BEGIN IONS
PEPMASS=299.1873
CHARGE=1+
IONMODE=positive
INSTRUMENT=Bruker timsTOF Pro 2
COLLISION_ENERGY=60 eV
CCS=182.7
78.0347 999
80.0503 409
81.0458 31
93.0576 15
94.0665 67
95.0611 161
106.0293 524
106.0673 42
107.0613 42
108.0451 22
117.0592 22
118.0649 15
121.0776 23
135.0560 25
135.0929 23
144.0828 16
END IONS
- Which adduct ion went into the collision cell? [M+H]+
- what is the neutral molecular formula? C17H22N4O
- What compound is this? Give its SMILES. CCCn1nccc1C1CCN(C(=O)c2ccncc2)CC1
